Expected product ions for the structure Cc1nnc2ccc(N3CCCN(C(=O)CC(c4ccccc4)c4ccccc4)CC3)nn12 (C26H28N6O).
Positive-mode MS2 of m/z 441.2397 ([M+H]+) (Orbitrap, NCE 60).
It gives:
**strong (>30%)** 167.085,176.093,233.151,135.066
**medium (5-30%)** 162.077,231.136,188.093,190.109,84.080,97.076,441.240,56.049,165.069
**weak (<5%)** 189.101,80.049
